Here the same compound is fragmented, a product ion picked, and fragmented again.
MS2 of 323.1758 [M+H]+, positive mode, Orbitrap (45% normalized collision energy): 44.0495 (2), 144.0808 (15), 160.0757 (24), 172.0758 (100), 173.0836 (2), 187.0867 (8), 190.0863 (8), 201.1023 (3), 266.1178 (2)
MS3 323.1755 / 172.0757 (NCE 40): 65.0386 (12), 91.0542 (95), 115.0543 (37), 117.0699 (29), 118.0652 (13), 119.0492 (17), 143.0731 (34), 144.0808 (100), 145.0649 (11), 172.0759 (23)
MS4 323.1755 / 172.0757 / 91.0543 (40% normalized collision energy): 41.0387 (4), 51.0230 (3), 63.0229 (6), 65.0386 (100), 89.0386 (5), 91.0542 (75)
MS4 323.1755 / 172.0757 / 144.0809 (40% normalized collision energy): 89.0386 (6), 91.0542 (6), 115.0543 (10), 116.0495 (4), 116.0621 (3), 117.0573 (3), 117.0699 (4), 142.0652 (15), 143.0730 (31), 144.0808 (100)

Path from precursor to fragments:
C20H23N2O2+, minus C9H13NO gives C11H10NO+, minus C4H3NO gives C7H7+
C20H23N2O2+, minus C9H13NO gives C11H10NO+, minus CO gives C10H10N+
1. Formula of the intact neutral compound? C20H22N2O2
2. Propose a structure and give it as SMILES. Cc1ccc2[nH]c(CNCCCOc3ccccc3)cc(=O)c2c1
